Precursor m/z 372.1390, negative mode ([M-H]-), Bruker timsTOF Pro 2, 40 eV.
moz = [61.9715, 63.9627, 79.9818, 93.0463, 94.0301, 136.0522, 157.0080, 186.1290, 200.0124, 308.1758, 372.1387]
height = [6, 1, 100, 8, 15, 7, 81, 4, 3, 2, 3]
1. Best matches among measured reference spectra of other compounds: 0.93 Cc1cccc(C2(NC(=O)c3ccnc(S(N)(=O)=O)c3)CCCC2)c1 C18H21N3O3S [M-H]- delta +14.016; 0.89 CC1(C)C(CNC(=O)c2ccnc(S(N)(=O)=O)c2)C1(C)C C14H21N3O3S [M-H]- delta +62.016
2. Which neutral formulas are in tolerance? C13H22F3N3O6 (+0.6 ppm), C19H23N3O3S (+0.7 ppm), C16H33Cl2NS2 (+8.4 ppm), C14H27ClF2N3O2P (-9.3 ppm); 85 CHNOPSFCl formulas within 10 ppm
3. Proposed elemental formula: C19H23N3O3S
4. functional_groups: amide; sulfonamide; benzene ring; pyridine
5. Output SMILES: CC1(C)CCc2ccccc2C(NC(=O)c2ccnc(S(N)(=O)=O)c2)C1
